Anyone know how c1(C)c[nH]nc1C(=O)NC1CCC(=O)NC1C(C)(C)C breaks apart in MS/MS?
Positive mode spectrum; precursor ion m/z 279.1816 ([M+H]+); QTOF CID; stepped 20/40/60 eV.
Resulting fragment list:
	81.0450;2
	84.0449;16
	95.0864;3
	98.0606;14
	109.0401;100
	109.1018;4
	126.0667;23
	137.0962;3
	154.1232;17
	171.1497;3
	261.1717;36
	279.1821;45
Ion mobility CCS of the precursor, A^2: 170.6
